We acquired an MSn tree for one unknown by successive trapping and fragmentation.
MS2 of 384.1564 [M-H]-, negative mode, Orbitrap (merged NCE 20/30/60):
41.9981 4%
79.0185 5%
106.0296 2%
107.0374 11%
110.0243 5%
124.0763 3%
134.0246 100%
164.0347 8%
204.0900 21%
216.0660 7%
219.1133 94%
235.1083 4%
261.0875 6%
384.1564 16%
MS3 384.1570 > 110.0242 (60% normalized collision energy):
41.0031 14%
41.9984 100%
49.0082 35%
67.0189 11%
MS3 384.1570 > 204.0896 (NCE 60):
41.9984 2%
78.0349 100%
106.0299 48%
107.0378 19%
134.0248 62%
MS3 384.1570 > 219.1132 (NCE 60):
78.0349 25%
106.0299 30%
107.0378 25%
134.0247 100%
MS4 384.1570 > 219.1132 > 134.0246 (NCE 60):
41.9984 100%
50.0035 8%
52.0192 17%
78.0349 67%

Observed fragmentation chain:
C20H22N3O5- -(C15H18N2O3)-> C5H4NO2-
C20H22N3O5- -(C9H10NO3)-> C11H12N2O2-
C20H22N3O5- -(C8H7NO3)-> C12H15N2O2- -(C5H11N)-> C7H4NO2-
{"formula": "C20H23N3O5", "smiles": "COc1ccc(NC(=O)C2CCCN2C(=O)C(C)NC(=O)c2ccco2)cc1"}
